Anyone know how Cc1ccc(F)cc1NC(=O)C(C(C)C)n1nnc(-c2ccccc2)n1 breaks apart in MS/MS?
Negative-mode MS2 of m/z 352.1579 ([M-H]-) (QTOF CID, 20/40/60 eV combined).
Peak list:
1) [145.0522,100.0] C7H5N4-
2) [117.0461,74.2]
3) [352.1593,66.7] C19H19FN5O-
4) [89.0404,16.3]
5) [324.1524,14.2]
6) [124.0571,12.0] C7H7FN-
7) [161.0973,8.3]
8) [201.1149,8.0] C11H13N4-
9) [68.0511,6.0] C4H6N-
10) [219.0943,5.6]
11) [134.0417,5.5] C8H5FN-
12) [221.1106,4.3]
13) [102.0349,2.3] C7H4N-
14) [238.0660,2.2]
